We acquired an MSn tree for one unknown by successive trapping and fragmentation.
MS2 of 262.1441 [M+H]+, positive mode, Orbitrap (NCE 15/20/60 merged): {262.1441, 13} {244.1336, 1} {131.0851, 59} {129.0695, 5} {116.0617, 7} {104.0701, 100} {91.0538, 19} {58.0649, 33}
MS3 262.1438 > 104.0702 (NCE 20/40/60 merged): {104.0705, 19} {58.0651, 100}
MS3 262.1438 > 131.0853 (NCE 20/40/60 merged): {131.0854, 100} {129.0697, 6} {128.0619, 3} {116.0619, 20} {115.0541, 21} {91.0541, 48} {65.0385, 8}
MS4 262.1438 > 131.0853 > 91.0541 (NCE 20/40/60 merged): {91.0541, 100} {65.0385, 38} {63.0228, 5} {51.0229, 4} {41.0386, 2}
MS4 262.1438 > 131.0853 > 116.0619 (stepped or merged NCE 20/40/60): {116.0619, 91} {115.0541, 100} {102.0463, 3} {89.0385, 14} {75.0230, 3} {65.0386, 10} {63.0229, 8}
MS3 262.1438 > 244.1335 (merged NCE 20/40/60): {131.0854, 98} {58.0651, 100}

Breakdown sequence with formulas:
C15H20NO3+ -(C11H10O)-> C4H10NO2+
C15H20NO3+ -(C5H9NO3)-> C10H11+ -(C3H4)-> C7H7+
C15H20NO3+ -(C5H9NO3)-> C10H11+ -(CH3)-> C9H8+
C15H20NO3+ -(H2O)-> C15H18NO2+
1. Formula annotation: C15H19NO3
2. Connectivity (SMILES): CCN(CC(=O)O)C(=O)Cc1ccc2c(c1)CCC2
